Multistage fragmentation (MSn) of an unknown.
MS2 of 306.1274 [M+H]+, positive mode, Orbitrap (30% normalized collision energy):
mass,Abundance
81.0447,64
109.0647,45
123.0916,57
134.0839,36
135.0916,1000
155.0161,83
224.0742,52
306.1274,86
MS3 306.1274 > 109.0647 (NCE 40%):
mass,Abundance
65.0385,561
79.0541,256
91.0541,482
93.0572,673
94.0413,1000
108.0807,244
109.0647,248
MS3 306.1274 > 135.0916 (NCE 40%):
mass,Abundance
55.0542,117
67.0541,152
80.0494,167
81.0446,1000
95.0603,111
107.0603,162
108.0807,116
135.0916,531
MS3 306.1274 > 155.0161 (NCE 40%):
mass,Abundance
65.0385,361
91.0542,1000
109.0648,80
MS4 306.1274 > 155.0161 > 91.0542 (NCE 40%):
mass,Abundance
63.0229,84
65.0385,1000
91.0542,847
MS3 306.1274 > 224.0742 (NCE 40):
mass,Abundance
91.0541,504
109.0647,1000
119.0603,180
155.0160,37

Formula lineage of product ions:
C15H20N3O2S+ -(C7H9NO2S)-> C8H11N2+
C15H20N3O2S+ -(C8H13N3)-> C7H7O2S+ -(O2S)-> C7H7+
C15H20N3O2S+ -(C4H6N2)-> C11H14NO2S+
{"formula": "C15H19N3O2S", "smiles": "Cc1cccc(S(=O)(=O)N2CCCCC2c2ccn[nH]2)c1"}
